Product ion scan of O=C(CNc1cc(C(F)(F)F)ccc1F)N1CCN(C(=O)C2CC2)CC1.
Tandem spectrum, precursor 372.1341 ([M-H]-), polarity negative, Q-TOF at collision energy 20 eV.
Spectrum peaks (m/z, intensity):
>30%	241.059 [C11H8F3N2O-],352.129 [C17H17F3N3O2-],372.135 [C17H18F4N3O2-]
5-30%	218.023 [C9H4F4NO-],283.075,284.103
<5%	153.103 [C8H13N2O-],227.081,240.063
